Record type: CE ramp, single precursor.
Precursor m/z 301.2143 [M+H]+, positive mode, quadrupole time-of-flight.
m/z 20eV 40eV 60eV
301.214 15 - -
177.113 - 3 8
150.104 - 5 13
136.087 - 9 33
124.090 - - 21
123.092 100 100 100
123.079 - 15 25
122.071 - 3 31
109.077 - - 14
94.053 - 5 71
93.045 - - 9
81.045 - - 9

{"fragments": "150.104 C8H12N3+, 136.087 C7H10N3+, 123.092 C7H11N2+, 123.079 C6H9N3+, 122.071 C6H8N3+, 109.077 C6H9N2+, 94.053 C5H6N2+", "formula": "C16H24N6", "smiles": "Cc1nccc(N2CCN(Cc3c(C)nn(C)c3C)CC2)n1"}
